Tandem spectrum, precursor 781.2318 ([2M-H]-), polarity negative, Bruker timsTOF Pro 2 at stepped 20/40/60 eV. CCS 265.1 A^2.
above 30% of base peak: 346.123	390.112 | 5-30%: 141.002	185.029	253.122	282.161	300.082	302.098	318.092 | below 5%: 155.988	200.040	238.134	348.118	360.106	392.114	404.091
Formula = C18H21N3O5S
Smiles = CCOc1ccc(S(=O)(=O)N2CC=C(c3ccnn3C)CC2)cc1C(=O)O
